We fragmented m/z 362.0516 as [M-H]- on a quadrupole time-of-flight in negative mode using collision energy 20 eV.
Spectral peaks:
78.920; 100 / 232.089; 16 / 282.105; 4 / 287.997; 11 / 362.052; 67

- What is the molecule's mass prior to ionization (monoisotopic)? 363.0582
- Parent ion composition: C16H17BrN3O2-
- Peak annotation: 232.089 C15H10N3-; 78.920 Br-
- What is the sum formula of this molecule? C16H18BrN3O2
- Molecular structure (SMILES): COc1ccc(Br)cc1CN(C)C(=O)c1cc(C2CC2)[nH]n1
